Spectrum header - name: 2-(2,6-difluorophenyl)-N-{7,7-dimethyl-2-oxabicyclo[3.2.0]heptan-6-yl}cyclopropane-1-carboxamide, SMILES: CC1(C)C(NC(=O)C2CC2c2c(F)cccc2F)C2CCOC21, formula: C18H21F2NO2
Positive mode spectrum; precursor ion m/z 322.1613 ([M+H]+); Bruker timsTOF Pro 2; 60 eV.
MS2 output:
127.0362 ... 100 C7H5F2+ | 133.0456 ... 54 | 153.0518 ... 16 C9H7F2+ | 151.0363 ... 11 C9H5F2+ | 91.0549 ... 4 | 107.0299 ... 3 | 101.0206 ... 2 | 77.0396 ... 2
